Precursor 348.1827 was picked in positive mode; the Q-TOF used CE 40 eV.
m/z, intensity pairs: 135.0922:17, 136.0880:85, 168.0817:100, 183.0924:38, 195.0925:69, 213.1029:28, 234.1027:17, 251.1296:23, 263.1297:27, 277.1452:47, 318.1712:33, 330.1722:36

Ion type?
[M+H]+
Formula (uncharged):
C20H21N5O
Structural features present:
benzene ring, pyrazole, pyrimidine
Report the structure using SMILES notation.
c1ccc(-n2nccc2C2OCCC2Nc2ccnc(C3CC3)n2)cc1
